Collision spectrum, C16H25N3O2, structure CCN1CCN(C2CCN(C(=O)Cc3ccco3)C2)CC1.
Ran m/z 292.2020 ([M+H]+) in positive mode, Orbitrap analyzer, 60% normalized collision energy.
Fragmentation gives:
BIG PEAKS [30-100%]: [70.0650 [C4H8N+],81.0333 [C5H5O+],96.0443 [C5H6NO+]]
MID-SIZE PEAKS [5-30%]: [68.0493 [C4H6N+],72.0807 [C4H10N+],97.0759 [C5H9N2+],112.0994 [C6H12N2+],115.1229 [C6H15N2+]]
